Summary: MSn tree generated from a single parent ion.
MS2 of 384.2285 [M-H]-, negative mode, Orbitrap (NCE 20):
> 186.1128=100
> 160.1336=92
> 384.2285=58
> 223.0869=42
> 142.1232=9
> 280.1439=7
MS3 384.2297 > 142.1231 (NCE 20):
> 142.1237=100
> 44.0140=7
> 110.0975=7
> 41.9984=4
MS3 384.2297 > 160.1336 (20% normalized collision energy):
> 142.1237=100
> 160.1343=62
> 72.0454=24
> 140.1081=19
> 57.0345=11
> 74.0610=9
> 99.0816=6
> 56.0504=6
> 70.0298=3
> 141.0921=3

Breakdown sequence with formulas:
C22H30N3O3- -(C14H14N2O2)-> C8H16NO-
C22H30N3O3- -(C14H12N2O)-> C8H18NO2-
Which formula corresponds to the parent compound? C22H31N3O3. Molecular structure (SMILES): C(=O)(NC(CO)CC(O)C(C)(C)C)NC(C)c1ccc(-c2ccncc2)cc1. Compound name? 3-(1,4-dihydroxy-5,5-dimethylhexan-2-yl)-1-{1-[4-(pyridin-4-yl)phenyl]ethyl}urea.
